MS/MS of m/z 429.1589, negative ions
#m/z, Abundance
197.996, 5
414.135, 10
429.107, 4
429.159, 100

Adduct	[M-H]-
Formula	C23H27ClN2O4
Precursor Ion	C23H26ClN2O4-
Name	N-(5-chloro-2,4-dimethoxyphenyl)-1-(3,5-dimethylbenzoyl)piperidine-3-carboxamide
Smiles	COc1cc(OC)c(NC(=O)C2CCCN(C(=O)c3cc(C)cc(C)c3)C2)cc1Cl
Instrument	Orbitrap ID-X
Collision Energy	20% (normalized)
